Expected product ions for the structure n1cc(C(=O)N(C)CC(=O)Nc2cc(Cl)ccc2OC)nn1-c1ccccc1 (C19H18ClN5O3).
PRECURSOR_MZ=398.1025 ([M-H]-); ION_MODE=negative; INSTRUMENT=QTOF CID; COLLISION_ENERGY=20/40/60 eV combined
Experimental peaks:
strong (>30%): 167.986 [C7H3ClNO2-] 215.094 [C11H11N4O-] 398.102 [C19H17ClN5O3-]
medium (5-30%): 92.050 [C6H6N-] 117.046 122.036 [C5H4N3O-] 132.009 [C7H2NO2-] 140.998 144.056 [C8H6N3-] 227.059 [C10H12ClN2O2-] 253.037
Ion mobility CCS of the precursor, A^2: 206.7
